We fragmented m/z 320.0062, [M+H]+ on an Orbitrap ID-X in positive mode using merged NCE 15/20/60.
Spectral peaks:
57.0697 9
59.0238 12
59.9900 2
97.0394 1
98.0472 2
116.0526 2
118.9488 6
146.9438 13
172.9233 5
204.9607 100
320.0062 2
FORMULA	C10H14BrN3O2S
SMILES	O=C(NNC(=S)NCC(C)C)c1ccc(Br)o1
